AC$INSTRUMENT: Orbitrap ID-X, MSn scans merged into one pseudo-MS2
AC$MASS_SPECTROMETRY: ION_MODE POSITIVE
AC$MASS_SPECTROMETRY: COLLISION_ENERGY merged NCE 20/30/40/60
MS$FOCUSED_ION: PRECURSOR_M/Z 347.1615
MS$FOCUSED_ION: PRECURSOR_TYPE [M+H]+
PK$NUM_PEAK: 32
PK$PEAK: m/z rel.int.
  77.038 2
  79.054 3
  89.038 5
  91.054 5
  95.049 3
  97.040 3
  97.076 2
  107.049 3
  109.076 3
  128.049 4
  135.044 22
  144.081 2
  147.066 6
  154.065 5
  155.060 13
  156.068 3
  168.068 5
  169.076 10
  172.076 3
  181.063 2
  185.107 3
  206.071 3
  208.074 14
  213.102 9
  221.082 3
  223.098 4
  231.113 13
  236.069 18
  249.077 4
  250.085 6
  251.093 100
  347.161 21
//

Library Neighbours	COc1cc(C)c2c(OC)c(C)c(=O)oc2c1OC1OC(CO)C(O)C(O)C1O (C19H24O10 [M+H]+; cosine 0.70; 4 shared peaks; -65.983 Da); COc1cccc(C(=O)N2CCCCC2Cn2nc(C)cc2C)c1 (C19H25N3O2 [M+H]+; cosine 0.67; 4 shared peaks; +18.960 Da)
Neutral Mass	346.1542
Formula	C19H18N6O
Diagnostic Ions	91.054 = benzyl/tropylium
Groups	amide, benzene ring, imidazole, pyrazole, pyrimidine
Smiles	Cc1cc(C)n(Cc2cccc(C(=O)Nc3cn4cccnc4n3)c2)n1
